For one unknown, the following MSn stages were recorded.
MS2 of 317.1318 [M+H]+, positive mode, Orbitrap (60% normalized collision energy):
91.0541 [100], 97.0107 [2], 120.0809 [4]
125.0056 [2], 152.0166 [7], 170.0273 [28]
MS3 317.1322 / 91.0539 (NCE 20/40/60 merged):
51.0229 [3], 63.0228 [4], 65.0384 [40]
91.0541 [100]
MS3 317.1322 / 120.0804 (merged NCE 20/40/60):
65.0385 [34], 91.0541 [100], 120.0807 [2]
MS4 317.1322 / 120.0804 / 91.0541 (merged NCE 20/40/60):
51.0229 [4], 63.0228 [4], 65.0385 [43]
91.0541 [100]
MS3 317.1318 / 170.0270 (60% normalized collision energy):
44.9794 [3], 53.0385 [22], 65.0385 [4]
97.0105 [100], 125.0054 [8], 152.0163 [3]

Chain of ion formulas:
C17H21N2O2S+, minus C10H14N2O2S gives C7H7+
C17H21N2O2S+, minus C9H11NO2S gives C8H10N+, minus CH3N gives C7H7+
C17H21N2O2S+, minus C10H13N gives C7H8NO2S+
Question: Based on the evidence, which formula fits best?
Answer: C17H20N2O2S
Question: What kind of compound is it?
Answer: Organoheterocyclic compounds > Thienopyridines
Question: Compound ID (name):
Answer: Tinoridine
Question: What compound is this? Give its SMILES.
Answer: CCOC(=O)c1c(N)sc2c1CCN(Cc1ccccc1)C2
